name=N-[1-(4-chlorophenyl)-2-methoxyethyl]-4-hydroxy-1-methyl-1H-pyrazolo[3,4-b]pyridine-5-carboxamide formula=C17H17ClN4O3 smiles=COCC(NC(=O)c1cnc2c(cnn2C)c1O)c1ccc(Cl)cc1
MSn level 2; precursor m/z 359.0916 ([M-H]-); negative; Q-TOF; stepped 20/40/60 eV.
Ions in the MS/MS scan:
[133.028, 6]; [146.036, 5] = C7H4N3O-
[147.044, 32]; [148.051, 21] = C7H6N3O-
[175.039, 7]; [190.062, 8] = C9H8N3O2-
[278.081, 2]; [284.059, 3] = C15H11ClN3O-
[309.055, 3] = C16H10ClN4O-; [314.057, 6]
[327.065, 60] = C16H12ClN4O2-; [359.091, 100] = C17H16ClN4O3-
Ion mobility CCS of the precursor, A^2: 189.1
